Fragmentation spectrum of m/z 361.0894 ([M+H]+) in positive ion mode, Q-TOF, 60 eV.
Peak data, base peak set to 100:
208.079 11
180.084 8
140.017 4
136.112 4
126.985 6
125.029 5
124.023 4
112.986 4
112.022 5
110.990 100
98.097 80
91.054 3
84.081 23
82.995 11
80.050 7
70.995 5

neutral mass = 360.0814
formula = C14H20N2O5S2
diagnostic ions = 84.081 = tetrahydropyridinium (piperidine type)
smiles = CC1CCN(S(=O)(=O)c2ccc(C(=O)NC(C)C(=O)O)s2)CC1
